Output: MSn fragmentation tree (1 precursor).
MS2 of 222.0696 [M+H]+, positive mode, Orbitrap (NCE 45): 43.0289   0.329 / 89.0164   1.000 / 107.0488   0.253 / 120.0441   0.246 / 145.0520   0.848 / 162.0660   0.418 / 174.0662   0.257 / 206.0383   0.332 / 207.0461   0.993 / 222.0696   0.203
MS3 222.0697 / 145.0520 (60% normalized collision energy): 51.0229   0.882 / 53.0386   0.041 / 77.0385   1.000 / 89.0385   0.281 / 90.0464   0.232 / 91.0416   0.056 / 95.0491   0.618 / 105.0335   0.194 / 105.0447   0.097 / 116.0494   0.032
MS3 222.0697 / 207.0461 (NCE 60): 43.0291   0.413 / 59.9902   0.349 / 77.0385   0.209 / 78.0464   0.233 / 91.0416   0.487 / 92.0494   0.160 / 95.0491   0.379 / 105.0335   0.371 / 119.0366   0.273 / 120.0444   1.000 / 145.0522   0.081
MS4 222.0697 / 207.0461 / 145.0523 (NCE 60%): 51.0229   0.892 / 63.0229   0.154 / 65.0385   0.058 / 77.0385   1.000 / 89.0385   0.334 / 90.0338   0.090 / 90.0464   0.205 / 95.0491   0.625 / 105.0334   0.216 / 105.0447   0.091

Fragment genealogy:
C10H12N3OS+, minus CH3 gives C9H9N3OS+, minus H2N2S gives C9H7NO+
Q: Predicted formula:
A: C10H11N3OS
Q: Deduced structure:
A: CSc1n[nH]c(-c2ccccc2OC)n1
